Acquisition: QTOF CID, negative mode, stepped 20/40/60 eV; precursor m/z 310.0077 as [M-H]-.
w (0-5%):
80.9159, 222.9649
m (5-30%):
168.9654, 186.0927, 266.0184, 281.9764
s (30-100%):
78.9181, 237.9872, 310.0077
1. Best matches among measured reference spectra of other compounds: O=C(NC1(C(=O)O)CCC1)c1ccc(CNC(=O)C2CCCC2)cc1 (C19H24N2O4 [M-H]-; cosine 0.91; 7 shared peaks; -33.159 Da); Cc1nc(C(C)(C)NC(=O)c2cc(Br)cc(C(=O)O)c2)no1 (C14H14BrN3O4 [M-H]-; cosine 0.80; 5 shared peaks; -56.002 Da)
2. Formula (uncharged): C13H14BrNO3
3. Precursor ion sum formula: C13H13BrNO3-
4. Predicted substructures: carboxylic acid; amide; benzene ring; aryl bromide
5. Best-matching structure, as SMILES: Cc1cc(Br)ccc1C(=O)NC1(C(=O)O)CCC1
